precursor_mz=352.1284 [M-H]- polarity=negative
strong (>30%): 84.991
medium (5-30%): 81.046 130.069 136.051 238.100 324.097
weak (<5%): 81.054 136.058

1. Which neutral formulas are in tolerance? C12H21F6N3S (-1.0 ppm), C17H18F3N3O2 (+1.6 ppm), C14H19F4N3O3 (-1.6 ppm); 70 CHNOPSFCl formulas within 10 ppm
2. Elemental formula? C17H18F3N3O2
3. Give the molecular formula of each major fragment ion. 324.097 C15H13F3N3O2-, 136.051 C6H6N3O-, 84.991 CF3O-, 81.046 C4H5N2-
4. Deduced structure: Cc1c[nH]nc1C(=O)NCC1(c2cccc(OC(F)(F)F)c2)CCC1
5. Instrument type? Bruker timsTOF Pro 2
6. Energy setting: 40 eV
7. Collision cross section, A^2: 189.9
